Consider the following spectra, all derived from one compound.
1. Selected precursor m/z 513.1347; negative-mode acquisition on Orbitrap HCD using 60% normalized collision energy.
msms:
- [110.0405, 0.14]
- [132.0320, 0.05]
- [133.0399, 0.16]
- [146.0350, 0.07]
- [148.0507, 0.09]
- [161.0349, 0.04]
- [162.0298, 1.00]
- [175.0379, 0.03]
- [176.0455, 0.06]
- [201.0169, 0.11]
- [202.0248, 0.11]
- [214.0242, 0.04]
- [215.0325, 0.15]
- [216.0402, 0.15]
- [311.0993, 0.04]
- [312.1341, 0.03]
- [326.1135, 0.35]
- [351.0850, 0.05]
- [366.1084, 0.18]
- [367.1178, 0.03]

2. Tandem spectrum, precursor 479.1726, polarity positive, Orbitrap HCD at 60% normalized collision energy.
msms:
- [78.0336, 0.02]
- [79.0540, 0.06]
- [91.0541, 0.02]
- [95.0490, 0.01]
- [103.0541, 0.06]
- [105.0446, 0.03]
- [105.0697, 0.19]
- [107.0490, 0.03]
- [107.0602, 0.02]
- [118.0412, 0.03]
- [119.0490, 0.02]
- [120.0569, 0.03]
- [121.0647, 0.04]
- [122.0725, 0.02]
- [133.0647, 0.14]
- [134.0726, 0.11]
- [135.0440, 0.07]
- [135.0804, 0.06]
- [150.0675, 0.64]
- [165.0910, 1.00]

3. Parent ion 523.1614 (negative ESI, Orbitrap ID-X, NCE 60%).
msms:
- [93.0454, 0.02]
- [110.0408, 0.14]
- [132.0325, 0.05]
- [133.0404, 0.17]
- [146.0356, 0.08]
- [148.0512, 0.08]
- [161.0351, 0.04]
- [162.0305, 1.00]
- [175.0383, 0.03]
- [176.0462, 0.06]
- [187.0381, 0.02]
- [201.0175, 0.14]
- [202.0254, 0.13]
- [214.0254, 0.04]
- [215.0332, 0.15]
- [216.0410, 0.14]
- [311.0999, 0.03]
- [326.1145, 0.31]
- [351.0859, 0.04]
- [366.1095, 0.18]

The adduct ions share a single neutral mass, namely 478.1653 from 513.1347 as [M+Cl]-; 478.1653 from 479.1726 as [M+H]+; 478.1632 from 523.1614 as [M+HCOO]-.
1. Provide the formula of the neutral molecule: C25H23FN4O5
2. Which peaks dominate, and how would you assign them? from the [M+HCOO]- precursor, 366.1095 C19H16N3O5-; 326.1145 C17H16N3O4-; 216.0410 C10H6N3O3-; 162.0305 C7H4N3O2-; 110.0408 C6H5FN-
3. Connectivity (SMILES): COc1ccc(CCn2c(=O)c3ncccc3n(CC(=O)Nc3ccc(F)cc3)c2=O)cc1OC
